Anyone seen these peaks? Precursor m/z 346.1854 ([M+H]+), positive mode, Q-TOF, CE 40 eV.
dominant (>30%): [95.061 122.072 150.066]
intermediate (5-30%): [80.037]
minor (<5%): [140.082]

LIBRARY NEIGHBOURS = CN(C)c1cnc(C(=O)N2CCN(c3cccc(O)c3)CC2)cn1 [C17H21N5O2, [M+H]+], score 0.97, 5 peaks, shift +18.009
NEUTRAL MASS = 345.1776
FORMULA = C15H22F3N5O
GROUPS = amide; tertiary amine; trifluoromethyl
SMILES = CC1CN(CC(F)(F)F)CCN(C(=O)c2cnc(N(C)C)cn2)C1
